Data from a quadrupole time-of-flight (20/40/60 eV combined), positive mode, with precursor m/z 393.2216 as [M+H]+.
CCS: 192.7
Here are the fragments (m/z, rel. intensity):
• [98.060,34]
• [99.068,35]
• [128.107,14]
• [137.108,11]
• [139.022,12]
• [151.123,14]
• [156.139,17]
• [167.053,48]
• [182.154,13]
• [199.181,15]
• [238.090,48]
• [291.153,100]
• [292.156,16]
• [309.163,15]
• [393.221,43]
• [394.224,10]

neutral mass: 392.2134
candidate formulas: C21H32N2O3S (+2.4 ppm), C22H25FN6 (+4.7 ppm), C15H33N6O2PS (+5.1 ppm), C16H32F4N2O2S (+5.8 ppm); 60 CHNOPSFCl formulas within 10 ppm
formula: C21H32N2O3S
smiles: COc1ccc(SC(C)C(=O)N2CCN(C(=O)C(C)(C)C)CC2(C)C)cc1
